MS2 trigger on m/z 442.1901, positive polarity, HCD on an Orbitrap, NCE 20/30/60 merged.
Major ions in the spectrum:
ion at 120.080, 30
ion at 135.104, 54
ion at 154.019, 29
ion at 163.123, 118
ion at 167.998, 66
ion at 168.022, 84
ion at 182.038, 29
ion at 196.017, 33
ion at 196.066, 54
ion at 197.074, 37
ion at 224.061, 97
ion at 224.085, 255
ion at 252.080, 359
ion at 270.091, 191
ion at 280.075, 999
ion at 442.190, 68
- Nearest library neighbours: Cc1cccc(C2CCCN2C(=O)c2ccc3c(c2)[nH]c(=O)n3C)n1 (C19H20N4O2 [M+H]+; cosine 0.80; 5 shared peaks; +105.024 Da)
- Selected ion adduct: [M+H]+
- Possible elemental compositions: C12H31ClF2N7O4P (-0.8 ppm), C22H27N5O3S (-1.4 ppm), C13H27N7O10 (+2.0 ppm); 76 CHNOPSFCl formulas within 5 ppm
- Formula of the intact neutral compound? C22H27N5O3S
- MS2 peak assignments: 280.075 C12H14N3O3S+; 252.080 C11H14N3O2S+; 224.085 C10H14N3OS+
- SMILES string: CC(C)CN1C(=O)CSc2cnn(CC(=O)N3CCN(c4ccccc4)CC3)c(=O)c21
